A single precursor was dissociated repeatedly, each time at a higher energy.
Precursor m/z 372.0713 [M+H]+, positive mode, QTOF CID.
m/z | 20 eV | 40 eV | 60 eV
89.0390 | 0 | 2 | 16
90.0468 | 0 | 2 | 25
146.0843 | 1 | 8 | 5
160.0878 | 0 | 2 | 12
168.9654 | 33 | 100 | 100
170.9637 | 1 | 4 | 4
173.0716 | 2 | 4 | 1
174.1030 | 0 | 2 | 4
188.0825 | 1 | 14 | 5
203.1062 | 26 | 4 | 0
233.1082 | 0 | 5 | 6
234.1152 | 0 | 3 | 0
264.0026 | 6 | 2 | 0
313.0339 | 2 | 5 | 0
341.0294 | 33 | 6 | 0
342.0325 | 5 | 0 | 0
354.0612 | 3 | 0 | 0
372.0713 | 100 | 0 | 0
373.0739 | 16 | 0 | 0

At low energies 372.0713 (C18H19BrN3O+) dominates the spectrum; 168.9654 (C7H6Br+) does so at high energies.
{"fragments": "341.0294 C17H14BrN2O+; 203.1062 C11H13N3O+; 188.0825 C10H10N3O+; 168.9654 C7H6Br+; 160.0878 C9H10N3+; 90.0468 C7H6+; 89.0390 C7H5+", "formula": "C18H18BrN3O", "smiles": "Cc1ccc2nc(CN(C)Cc3ccc(Br)cc3)cc(=O)n2c1"}
